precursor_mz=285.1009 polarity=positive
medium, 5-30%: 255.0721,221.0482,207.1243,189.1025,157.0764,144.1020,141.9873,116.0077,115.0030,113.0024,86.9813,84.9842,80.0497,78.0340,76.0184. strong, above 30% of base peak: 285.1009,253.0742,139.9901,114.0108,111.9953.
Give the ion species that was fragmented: [M+H]+. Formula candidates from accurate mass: C9H18FN2O5P (-0.4 ppm), C11H16N4O3S (-2.4 ppm), C13H17ClN2O3 (+3.0 ppm); 31 CHNOPSFCl formulas within 10 ppm. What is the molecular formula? C13H17ClN2O3. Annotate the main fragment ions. 253.0742 C12H14ClN2O2+, 139.9901 C6H3ClNO+, 114.0108 C5H5ClN+, 111.9953 C5H3ClN+, 80.0497 C5H6N+. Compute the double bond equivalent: 6. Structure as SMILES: COCC1CC(OC)CN1C(=O)c1ccncc1Cl. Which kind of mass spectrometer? Bruker timsTOF Pro 2. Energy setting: stepped 20/40/60 eV. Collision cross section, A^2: 162.5.
